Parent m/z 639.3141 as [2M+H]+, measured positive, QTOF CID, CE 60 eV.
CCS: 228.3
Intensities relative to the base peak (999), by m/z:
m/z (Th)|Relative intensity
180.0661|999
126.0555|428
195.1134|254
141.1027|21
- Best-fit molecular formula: C16H21N3O4
- Give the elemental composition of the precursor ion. C32H43N6O8+
- Peak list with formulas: 195.1134 C10H15N2O2+, 180.0661 C9H10NO3+, 126.0555 C6H8NO2+
- Which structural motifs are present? amide; lactam; pyridine; piperidine
- SMILES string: Cc1cc(O)cc(=O)n1CCC(=O)N1CCCC2C(=O)NCC21
